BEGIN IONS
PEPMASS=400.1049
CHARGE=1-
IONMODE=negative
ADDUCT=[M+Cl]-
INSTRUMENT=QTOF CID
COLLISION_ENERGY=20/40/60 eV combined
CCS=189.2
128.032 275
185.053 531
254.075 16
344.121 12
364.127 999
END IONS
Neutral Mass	365.1351
Precursor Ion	C18H18ClF3N3O2-
Fragments	364.127 C18H17F3N3O2-, 185.053 C8H7F2N2O-, 128.032 C6H4F2N-
Neutral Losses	ClH (hydrogen chloride) to 364.127
Formula	C18H18F3N3O2
Rdbe	10
Groups	amide, tertiary amine, benzene ring, aryl fluoride
Smiles	CN(CC(=O)NCC(=O)Nc1ccc(F)c(F)c1)Cc1ccccc1F
